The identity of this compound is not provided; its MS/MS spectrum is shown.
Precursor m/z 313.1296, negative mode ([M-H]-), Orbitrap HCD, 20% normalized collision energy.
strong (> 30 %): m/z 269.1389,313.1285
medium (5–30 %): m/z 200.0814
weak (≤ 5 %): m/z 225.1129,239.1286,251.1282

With [M-H]- as the ion type, we get M = 313.1296 + 1.0073 = 314.1369.
20 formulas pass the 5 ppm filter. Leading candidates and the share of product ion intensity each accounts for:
C10H19N8O2P +0.1 ppm, 99%
C12H22F3N2O2P -0.7 ppm, 96%
C16H18N4O3 -3.2 ppm, 100%
C8H20ClFN8O2 -4.1 ppm, 96%
No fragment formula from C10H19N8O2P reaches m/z 251.1282, yet C16H18N4O3 explains it as C15H15N4-.
Best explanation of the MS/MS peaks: C16H18N4O3 (-3.2 ppm, RDBE 10).
Going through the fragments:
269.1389 C15H17N4O-, loss of carbon dioxide (CO2)
200.0814 C11H10N3O-, loss of C5H7NO2
The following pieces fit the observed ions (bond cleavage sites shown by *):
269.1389 *c1ccccc1Nc1cc(C)nc(N2CCOCC2)n1
These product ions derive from Cc1cc(Nc2ccccc2C(=O)O)nc(N2CCOCC2)n1, molecular formula C16H18N4O3.
